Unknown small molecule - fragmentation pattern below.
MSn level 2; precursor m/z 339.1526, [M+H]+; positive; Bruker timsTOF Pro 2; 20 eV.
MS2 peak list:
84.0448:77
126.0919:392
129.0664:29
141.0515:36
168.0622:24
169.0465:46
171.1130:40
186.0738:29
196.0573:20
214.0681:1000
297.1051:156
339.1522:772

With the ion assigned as [M+H]+, the free molecule has mass 339.1526 - 1.0073 = 338.1453.
Mass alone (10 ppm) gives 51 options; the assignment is C17H20F2N2O3, error +3.3 ppm, RDBE 8.
Main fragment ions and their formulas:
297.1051 C14H15F2N2O3+, loss of propene (C3H6)
214.0681 C10H10F2NO2+, loss of C7H11NO
171.1130 C8H15N2O2+, loss of C9H6F2O
169.0465 C9H7F2O+, loss of C8H14N2O2
141.0515 C8H7F2+, loss of C9H14N2O3
126.0919 C7H12NO+, loss of C10H9F2NO2
84.0448 C4H6NO+, loss of C13H15F2NO2
Substructures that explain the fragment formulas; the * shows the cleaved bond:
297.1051 *N1C(=O)CCC1C(=O)NC1(c2c(F)cccc2F)COC1
214.0681 *C(=O)NC1(c2c(F)cccc2F)COC1
171.1130 *NC(=O)C1CCC(=O)N1C(C)C
169.0465 *C1(c2c(F)cccc2F)COC1
Answer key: (2S)-N-[3-(2,6-difluorophenyl)oxetan-3-yl]-5-oxo-1-(propan-2-yl)pyrrolidine-2-carboxamide (C17H20F2N2O3); SMILES CC(C)N1C(=O)CCC1C(=O)NC1(c2c(F)cccc2F)COC1
This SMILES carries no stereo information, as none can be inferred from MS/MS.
